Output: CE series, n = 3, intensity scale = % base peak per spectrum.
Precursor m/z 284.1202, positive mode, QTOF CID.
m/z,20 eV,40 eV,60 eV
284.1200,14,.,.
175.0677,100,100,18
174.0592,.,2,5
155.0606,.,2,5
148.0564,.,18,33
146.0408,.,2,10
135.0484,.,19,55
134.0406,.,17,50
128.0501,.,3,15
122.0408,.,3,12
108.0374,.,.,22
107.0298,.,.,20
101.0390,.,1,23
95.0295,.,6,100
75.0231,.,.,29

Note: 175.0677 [C10H8FN2+] is the top peak at low CE, replaced by 95.0295 [C6H4F+] once the energy is high.
adduct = [M+H]+
fragments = 175.0677 C10H8FN2+, 95.0295 C6H4F+, 75.0231 C6H3+
formula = C16H14FN3O
smiles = Cc1ccn(Cc2ccn(-c3cccc(F)c3)n2)c(=O)c1
name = 1-{[1-(3-fluorophenyl)-1H-pyrazol-3-yl]methyl}-4-methyl-1,2-dihydropyridin-2-one
